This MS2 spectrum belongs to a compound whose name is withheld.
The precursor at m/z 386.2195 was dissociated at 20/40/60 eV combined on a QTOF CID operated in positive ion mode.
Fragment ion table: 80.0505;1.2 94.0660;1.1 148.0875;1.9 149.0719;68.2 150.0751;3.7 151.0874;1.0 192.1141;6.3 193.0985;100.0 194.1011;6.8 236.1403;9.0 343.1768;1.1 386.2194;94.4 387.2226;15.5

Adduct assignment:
[M+H]+
Formula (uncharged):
C20H27N5O3
Structure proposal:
COc1ccc(N2CCN(C(=O)c3nn(C)c4c3CC(C)OC4C)CC2)nc1
